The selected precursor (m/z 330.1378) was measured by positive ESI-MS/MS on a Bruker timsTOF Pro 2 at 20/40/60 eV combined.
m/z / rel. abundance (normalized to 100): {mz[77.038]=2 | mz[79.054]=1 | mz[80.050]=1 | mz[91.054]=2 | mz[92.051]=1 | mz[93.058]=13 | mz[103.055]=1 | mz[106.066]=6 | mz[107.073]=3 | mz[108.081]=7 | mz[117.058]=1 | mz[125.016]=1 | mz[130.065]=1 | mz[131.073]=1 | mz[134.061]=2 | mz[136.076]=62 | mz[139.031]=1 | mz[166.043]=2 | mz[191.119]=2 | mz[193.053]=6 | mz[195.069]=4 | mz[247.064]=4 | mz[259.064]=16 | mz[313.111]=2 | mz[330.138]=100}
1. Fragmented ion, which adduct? [M+H]+
2. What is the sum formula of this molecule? C18H20ClN3O
3. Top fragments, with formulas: 259.064 C14H12ClN2O+, 195.069 C10H12ClN2+, 193.053 C10H10ClN2+, 136.076 C8H10NO+, 108.081 C7H10N+, 107.073 C7H9N+, 106.066 C7H8N+, 93.058 C6H7N+
4. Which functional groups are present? amide, secondary amine, benzene ring, pyridine, piperazine, aryl chloride
5. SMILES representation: CCc1cncc(C(=O)N2CCNC(c3ccc(Cl)cc3)C2)c1
